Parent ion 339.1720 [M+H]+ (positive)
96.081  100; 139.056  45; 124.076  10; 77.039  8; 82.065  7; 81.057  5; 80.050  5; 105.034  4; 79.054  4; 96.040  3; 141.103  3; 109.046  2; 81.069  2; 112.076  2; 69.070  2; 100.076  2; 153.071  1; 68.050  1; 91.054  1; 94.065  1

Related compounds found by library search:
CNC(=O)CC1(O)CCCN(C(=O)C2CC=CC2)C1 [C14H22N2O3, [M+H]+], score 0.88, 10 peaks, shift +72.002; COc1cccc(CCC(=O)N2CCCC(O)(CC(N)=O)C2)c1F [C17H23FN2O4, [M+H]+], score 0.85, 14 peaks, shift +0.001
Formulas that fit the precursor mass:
C17H29ClF2S (+0.2 ppm), C19H27ClO3 (-0.4 ppm), C17H23FN2O4 (+1.6 ppm), C18H19FN6 (-2.4 ppm); 44 CHNOPSFCl formulas within 10 ppm
Molecular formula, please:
C17H23FN2O4
Which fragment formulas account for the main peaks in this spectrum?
139.056 C8H8FO+; 124.076 C7H10NO+; 96.081 C6H10N+; 82.065 C5H8N+; 77.039 C6H5+
Substructure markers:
109.046 = fluorobenzyl; 77.039 = phenyl
Structure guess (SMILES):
COc1ccc(CCC(=O)N2CCCC(O)(CC(N)=O)C2)cc1F
Proper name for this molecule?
2-{1-[3-(3-fluoro-4-methoxyphenyl)propanoyl]-3-hydroxypiperidin-3-yl}acetamide
Instrument:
Bruker timsTOF Pro 2
Collision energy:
60 eV
CCS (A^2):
169.3
